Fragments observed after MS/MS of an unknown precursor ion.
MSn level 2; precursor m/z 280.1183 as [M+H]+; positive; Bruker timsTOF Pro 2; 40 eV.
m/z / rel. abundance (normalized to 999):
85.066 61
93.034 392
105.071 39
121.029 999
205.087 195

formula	C14H17NO5
smiles	c1(C(=O)NCC(=O)O)cccc(OCC2CCCO2)c1
